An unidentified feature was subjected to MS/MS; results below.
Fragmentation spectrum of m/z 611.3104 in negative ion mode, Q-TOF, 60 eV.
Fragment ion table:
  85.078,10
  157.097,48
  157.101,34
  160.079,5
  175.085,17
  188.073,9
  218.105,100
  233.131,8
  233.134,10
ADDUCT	[2M-H]-
FORMULA	C16H22N2O4
SMILES	COc1ccc(CC(=O)N2CCN(CCC(=O)O)CC2)cc1
